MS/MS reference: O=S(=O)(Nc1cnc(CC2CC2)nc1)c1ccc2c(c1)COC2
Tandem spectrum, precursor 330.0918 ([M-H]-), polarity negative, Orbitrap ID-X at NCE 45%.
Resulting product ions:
330.091:100 183.011:95 148.087:37 328.076:21 155.017:17 236.119:16 238.134:12 261.057:10 266.129:7 264.114:7 302.096:6 237.126:6 289.052:6 107.049:5 135.045:4 197.095:4
